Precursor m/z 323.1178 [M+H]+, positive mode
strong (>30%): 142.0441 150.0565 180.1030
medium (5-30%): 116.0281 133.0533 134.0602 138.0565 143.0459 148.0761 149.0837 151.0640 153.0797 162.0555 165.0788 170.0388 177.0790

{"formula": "C14H18N4O3S", "fragments": "180.1030 C10H14NO2+; 170.0388 C6H8N3OS+; 162.0555 C9H8NO2+; 150.0565 C8H8NO2+; 148.0761 C9H10NO+; 142.0441 C5H8N3S+; 138.0565 C7H8NO2+; 134.0602 C8H8NO+", "groups": "amide; methoxy; thioether; benzene ring", "smiles": "COc1ccc(OC)c(NC(=O)C(C)Sc2nncn2C)c1", "instrument": "Bruker timsTOF Pro 2", "collision_energy": "40 eV", "ccs": "178.1"}
